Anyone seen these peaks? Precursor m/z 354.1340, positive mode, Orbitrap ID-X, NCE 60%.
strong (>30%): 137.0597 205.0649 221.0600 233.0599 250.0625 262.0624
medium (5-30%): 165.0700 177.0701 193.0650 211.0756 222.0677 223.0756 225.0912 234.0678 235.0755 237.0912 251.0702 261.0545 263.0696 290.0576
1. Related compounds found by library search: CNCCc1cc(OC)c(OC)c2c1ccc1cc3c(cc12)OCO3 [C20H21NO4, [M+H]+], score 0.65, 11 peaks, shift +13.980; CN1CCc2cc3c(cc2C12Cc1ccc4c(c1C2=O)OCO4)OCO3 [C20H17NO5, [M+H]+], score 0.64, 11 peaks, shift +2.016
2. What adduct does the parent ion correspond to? [M+H]+
3. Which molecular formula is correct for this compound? C20H19NO5
4. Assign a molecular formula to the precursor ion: C20H20NO5+
5. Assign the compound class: Indanes / Indanones
6. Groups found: ketone, phenol, methoxy, tertiary amine, benzene ring
7. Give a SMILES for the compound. COc1cc2c(cc1O)C1(Cc3ccc4c(c3C1=O)OCO4)N(C)CC2
8. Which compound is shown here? Parfumine
9. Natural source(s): Fumaria parviflora, Fumaria vaillantii, Fumaria densiflora, among others
